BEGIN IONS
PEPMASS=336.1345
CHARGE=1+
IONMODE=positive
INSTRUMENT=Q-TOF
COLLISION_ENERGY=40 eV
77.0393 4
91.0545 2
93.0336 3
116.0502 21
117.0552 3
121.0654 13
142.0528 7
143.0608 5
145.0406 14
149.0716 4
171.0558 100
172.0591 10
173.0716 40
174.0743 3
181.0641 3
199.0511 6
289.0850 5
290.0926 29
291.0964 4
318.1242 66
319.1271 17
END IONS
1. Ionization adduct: [M+H]+
2. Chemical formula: C19H17N3O3
3. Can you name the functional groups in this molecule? amide; benzene ring
4. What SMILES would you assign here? CCOc1ccc(NC(=O)c2nn(-c3ccccc3)ccc2=O)cc1
